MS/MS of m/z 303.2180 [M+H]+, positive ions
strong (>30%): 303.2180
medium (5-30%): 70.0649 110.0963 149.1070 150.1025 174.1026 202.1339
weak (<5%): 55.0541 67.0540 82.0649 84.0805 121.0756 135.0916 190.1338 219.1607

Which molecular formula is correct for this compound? C17H26N4O. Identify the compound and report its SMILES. c1nc2c(c(NC3CCN(C4CCOCC4)C3)n1)CCCC2. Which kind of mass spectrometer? Orbitrap ID-X. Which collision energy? NCE 20/30/60 merged.
